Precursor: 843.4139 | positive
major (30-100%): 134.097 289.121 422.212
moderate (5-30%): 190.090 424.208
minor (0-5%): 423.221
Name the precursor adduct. [2M+H]+. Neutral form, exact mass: 421.2035. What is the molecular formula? C21H31N3O4S. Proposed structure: CCCS(=O)(=O)N1CCC(NC(=O)C2CC(=O)N(c3ccccc3CC)C2)CC1. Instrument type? Bruker timsTOF Pro 2. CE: 60 eV. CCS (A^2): 286.4.
